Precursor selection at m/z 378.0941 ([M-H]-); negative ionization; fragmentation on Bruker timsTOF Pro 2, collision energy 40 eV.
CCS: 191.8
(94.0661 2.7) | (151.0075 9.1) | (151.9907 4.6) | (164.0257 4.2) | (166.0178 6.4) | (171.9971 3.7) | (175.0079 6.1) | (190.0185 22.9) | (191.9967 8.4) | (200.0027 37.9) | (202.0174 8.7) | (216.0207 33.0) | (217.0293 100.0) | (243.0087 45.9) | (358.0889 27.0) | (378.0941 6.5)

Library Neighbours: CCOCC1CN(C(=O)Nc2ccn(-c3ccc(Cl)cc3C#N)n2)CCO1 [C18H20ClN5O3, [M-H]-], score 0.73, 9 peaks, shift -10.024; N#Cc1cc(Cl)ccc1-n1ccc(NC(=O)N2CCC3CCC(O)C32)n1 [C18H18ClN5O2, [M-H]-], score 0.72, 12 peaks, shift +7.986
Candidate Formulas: C17H16ClF2N5O (+0.6 ppm), C17H18FN3O4S (+3.1 ppm), C17H13N7O4 (-4.0 ppm), C12H13N9O6 (+6.6 ppm), C22H18FNO2S (-7.5 ppm); 132 CHNOPSFCl formulas within 10 ppm
Formula: C17H16ClF2N5O
Fragments: 358.0889 C17H14ClFN5O-, 243.0087 C11H4ClN4O-, 202.0174 C10H5ClN3-, 200.0027 C10H3ClN3-, 164.0257 C10H2N3-
Smiles: N#Cc1cc(Cl)ccc1-n1ccc(NC(=O)N2CCCC(F)(F)CC2)n1
